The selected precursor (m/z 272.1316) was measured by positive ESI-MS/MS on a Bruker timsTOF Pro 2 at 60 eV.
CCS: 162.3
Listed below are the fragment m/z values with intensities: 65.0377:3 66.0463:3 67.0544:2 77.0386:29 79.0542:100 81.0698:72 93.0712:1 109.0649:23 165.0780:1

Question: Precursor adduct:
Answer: [M+H]+
Question: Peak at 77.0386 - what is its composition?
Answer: C6H5+
Question: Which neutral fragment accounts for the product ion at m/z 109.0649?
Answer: C6H13NO2S
Question: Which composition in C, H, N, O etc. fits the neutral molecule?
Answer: C13H21NO3S
Question: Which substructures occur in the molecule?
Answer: amide, sulfone
Question: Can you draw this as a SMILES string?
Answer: CC1(C)CN(C(=O)C2C3CCCC32)CCS1(=O)=O
